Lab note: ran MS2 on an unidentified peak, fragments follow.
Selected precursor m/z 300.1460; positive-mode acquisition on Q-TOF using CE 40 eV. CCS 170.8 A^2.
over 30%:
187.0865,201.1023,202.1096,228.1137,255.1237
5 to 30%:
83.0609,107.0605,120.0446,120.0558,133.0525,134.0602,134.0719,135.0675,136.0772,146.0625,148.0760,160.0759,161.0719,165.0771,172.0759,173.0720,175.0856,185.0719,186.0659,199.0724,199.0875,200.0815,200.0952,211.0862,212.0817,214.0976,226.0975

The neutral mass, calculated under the [M+H]+ assumption, is 300.1460 - 1.0073 = 299.1387 Da.
Q: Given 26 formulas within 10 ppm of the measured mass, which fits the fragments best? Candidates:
C15H17N5O2 +1.7 ppm, 98%
C10H18ClN9 +4.5 ppm, 72%
C10H17F4N5O +6.0 ppm, 72%
C8H22N5O5P +9.6 ppm, 71%
C13H16F3N5 +9.8 ppm, 79%
The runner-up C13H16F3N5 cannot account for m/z 255.1237, which C15H17N5O2 explains as C14H15N4O+.
Chosen: C15H17N5O2. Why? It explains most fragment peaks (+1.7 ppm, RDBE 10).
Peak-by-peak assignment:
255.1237 C14H15N4O+, loss of formamide (or NH3 + CO) (CH3NO)
226.0975 C13H12N3O+, loss of C2H6N2O
160.0759 C10H10NO+, loss of C5H8N4O
148.0760 C9H10NO+, loss of C6H8N4O
134.0719 C7H8N3+, loss of C8H10N2O2
Substructures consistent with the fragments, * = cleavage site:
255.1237 *c1cncc(N2CCN(c3cccc(O)c3)CC2)n1
160.0759 *CCN(CC*)c1cccc(O)c1
Thus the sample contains 6-[4-(3-hydroxyphenyl)piperazin-1-yl]pyrazine-2-carboxamide (C15H17N5O2), drawn as c1ncc(N2CCN(c3cccc(O)c3)CC2)nc1C(N)=O.
